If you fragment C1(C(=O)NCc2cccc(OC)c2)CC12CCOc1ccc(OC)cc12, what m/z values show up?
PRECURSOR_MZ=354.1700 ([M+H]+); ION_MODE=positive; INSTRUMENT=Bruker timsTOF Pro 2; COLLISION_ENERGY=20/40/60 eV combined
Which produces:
ProductMz   abundance %
=======================
77.0399     7
78.0475     3
91.0553     24
106.0420    3
121.0657    100
129.0706    2
161.0604    4
174.0682    4
187.0760    2
189.0919    12
217.0868    39
233.1056    3
354.1706    63
